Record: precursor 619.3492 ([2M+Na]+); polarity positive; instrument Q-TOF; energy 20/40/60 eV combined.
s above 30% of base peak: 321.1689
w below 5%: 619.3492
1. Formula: C17H22N4O
2. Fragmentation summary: 321.1689 C17H22N4NaO+
